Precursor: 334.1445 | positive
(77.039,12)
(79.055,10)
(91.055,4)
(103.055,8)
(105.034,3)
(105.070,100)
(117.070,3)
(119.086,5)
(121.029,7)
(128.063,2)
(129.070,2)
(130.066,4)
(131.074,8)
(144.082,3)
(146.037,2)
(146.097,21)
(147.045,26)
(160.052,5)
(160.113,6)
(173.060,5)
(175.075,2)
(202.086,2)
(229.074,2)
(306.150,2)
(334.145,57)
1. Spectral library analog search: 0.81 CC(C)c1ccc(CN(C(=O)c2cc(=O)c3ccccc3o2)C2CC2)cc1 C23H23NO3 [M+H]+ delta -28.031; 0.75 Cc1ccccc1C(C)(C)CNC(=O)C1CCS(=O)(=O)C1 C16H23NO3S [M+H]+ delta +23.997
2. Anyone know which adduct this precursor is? [M+H]+
3. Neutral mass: 333.1365
4. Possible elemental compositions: C8H18F3N7O4 (0.0 ppm), C21H19NO3 (+2.2 ppm), C19H18F3NO (+9.5 ppm), C12H26F2NO3PS (+10.0 ppm); 54 CHNOPSFCl formulas within 10 ppm
5. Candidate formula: C21H19NO3
6. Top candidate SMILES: Cc1ccc(CN(C(=O)c2cc(=O)c3ccccc3o2)C2CC2)cc1
7. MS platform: Bruker timsTOF Pro 2
8. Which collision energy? 20/40/60 eV combined
9. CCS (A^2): 180.5
